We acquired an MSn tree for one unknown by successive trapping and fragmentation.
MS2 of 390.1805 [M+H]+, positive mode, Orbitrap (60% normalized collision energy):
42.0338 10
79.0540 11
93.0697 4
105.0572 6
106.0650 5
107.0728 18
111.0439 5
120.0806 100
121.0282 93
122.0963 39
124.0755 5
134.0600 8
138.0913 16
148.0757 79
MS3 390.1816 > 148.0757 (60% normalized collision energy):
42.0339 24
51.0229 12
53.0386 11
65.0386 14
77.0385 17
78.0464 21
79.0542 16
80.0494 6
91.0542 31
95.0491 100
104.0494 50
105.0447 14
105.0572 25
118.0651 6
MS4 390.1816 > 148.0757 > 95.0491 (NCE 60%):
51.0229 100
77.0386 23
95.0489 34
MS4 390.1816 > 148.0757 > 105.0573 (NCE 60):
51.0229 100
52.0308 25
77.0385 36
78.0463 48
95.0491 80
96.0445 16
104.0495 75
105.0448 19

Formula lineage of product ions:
C23H24N3O3+ -(C14H14N2O2)-> C9H10NO+ -(C3H3N)-> C6H7O+
C23H24N3O3+ -(C14H14N2O2)-> C9H10NO+ -(C2H3O)-> C7H7N+
Formula: C23H23N3O3
Smiles: Cc1ccc(NC(=O)c2cccc(N(C)C)c2)cc1NC(=O)c1ccc(O)cc1
